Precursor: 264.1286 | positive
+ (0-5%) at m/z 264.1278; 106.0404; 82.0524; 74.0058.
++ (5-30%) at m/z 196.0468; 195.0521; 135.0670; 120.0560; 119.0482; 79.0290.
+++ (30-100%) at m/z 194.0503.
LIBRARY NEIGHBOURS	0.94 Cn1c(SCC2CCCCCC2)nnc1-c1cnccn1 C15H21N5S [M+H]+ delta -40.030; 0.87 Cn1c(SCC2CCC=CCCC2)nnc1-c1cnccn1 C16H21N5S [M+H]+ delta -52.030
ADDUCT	[M+H]+
CANDIDATE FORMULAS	C6H16F3N5O3 (+3.0 ppm), C12H17N5S (+3.3 ppm), C11H19ClFN3O (+4.8 ppm); 13 CHNOPSFCl formulas within 10 ppm
FORMULA	C12H17N5S
PRECURSOR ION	C12H18N5S+
FRAGMENTS	194.0503 C7H8N5S+; 79.0290 C4H3N2+
NAME	2-[4-methyl-5-(pentan-3-ylsulfanyl)-4H-1,2,4-triazol-3-yl]pyrazine
SMILES	CCC(CC)Sc1nnc(-c2cnccn2)n1C
INSTRUMENT	Bruker timsTOF Pro 2
COLLISION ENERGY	20/40/60 eV combined
CCS	160.7
